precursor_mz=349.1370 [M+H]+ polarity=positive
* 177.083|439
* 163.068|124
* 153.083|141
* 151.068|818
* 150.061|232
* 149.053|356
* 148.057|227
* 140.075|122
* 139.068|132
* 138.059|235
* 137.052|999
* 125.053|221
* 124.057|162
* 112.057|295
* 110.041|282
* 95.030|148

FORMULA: C18H18F2N2O3
SMILES: c1(F)ccc2c(c1)NC(=O)CCN2CC(O)COc1ccccc1F
INSTRUMENT: Bruker timsTOF Pro 2
COLLISION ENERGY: 60 eV
CCS: 174.7
